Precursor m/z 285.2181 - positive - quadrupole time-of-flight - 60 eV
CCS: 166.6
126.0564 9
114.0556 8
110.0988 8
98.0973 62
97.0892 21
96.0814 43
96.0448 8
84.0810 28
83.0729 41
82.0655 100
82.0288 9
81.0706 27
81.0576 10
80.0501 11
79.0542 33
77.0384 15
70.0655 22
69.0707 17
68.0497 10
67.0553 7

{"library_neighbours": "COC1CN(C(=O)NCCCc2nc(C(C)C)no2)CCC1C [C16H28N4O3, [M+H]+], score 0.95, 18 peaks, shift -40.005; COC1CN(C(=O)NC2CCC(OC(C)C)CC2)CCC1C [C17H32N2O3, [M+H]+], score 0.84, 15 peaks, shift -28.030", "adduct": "[M+H]+", "formula": "C15H28N2O3", "diagnostic_ions": "84.0810 = tetrahydropyridinium (piperidine type)", "rdbe": "3", "groups": "methoxy, urea, piperidine", "smiles": "COC1CN(C(=O)NCC2CCC(C)(C)O2)CCC1C"}
